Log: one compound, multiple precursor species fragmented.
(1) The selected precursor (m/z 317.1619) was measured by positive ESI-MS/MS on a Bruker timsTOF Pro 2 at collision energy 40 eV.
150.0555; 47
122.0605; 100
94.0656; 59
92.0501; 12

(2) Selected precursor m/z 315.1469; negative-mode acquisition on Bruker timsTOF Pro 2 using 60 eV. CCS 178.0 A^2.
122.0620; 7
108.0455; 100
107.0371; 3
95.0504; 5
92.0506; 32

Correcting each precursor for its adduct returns 316.1546 from 317.1619 as [M+H]+, 316.1542 from 315.1469 as [M-H]-.
FORMULA	C16H20N4O3
FRAGMENTS	from the [M+H]+ precursor, 150.0555 C8H8NO2+, 122.0605 C7H8NO+, 94.0656 C6H8N+, 92.0501 C6H6N+
SMILES	Cc1ccn(CC(=O)NC2CCOC2c2ccnn2C)c(=O)c1
